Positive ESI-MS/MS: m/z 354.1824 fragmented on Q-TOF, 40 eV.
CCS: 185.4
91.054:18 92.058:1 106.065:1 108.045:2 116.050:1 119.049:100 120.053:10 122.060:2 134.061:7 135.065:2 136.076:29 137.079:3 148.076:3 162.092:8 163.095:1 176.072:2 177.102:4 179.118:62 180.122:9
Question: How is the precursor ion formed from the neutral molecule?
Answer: [M+H]+
Question: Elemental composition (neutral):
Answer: C20H23N3O3
Question: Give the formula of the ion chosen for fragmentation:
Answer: C20H24N3O3+
Question: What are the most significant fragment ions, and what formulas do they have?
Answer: 179.118 C10H15N2O+, 162.092 C10H12NO+, 136.076 C8H10NO+, 119.049 C8H7O+, 91.054 C7H7+
Question: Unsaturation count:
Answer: 11
Question: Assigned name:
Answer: N-{2-[4-(4-hydroxyphenyl)piperazin-1-yl]-2-oxoethyl}-4-methylbenzamide
Question: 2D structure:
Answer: Cc1ccc(C(=O)NCC(=O)N2CCN(c3ccc(O)cc3)CC2)cc1
